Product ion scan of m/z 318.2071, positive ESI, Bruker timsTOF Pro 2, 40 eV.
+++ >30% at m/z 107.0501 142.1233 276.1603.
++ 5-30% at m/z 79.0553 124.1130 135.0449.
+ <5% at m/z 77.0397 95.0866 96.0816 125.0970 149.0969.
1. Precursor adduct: [M+H]+
2. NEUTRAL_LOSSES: C3H6 (propene) to 276.1603
3. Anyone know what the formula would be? C19H27NO3
4. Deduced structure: CC(C)Oc1ccccc1CC(=O)N1CCC2(CCCOC2)C1
